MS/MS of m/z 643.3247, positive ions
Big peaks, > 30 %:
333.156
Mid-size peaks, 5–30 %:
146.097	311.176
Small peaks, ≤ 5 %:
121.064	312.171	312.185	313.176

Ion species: [2M+Na]+
What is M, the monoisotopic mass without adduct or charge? 310.1681
Formula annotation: C19H22N2O2
Determine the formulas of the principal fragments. 146.097 C10H12N+
Identify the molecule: N-[(2-methoxyphenyl)methyl]-2-(1,2,3,4-tetrahydroisoquinolin-2-yl)acetamide
Identify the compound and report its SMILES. COc1ccccc1CNC(=O)CN1CCc2ccccc2C1
Instrument: Bruker timsTOF Pro 2
Energy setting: 40 eV
CCS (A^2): 251.8
